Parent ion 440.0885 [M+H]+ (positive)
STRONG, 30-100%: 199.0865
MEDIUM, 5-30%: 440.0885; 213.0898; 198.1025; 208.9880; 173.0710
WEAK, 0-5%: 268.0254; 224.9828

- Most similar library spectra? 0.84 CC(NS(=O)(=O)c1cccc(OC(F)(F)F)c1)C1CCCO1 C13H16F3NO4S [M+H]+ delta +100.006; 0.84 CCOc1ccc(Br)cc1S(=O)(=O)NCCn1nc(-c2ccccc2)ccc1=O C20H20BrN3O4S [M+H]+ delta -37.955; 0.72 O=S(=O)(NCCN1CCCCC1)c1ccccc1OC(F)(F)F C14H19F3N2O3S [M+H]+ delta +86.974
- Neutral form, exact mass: 439.0814
- Candidate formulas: C19H16F3N3O4S (-0.3 ppm), C14H28ClFNO5PS2 (-1.6 ppm), C14H11F6N7O3 (-3.5 ppm), C14H19F2N5O5S2 (+3.8 ppm), C11H15ClF5N7O4 (+4.1 ppm); 148 CHNOPSFCl formulas within 5 ppm
- Which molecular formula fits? C19H16F3N3O4S
- What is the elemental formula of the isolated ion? C19H17F3N3O4S+
- What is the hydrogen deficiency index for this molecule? 12
- Structure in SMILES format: O=c1ccc(-c2ccccc2)nn1CCNS(=O)(=O)c1ccc(OC(F)(F)F)cc1
- Instrument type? Orbitrap ID-X
- Energy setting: 30% (normalized)
